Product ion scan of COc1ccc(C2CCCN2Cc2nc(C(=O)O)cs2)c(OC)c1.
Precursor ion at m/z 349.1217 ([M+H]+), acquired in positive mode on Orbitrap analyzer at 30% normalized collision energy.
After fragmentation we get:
**major, above 30% of base peak** 220.134 [C13H18NO2+], 211.054 [C9H11N2O2S+], 191.107 [C12H15O2+], 151.075 [C9H11O2+]
**moderate, 5-30%** 82.065 [C5H8N+]
**minor, below 5%** 129.996 [C4H4NO2S+]
